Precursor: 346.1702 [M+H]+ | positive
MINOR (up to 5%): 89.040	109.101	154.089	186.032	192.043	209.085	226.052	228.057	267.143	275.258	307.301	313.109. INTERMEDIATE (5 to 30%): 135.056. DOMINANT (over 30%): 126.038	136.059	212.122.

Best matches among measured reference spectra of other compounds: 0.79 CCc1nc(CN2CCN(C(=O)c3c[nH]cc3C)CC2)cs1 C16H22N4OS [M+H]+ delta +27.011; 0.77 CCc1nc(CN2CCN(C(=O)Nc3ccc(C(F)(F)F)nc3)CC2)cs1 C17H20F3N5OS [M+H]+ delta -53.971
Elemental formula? C17H23N5OS
Identify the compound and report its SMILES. N(C(=O)N1CCN(Cc2csc(CC)n2)CC1)c1ccncc1C
Instrument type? Bruker timsTOF Pro 2
CE: stepped 20/40/60 eV
Collision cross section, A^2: 219.4
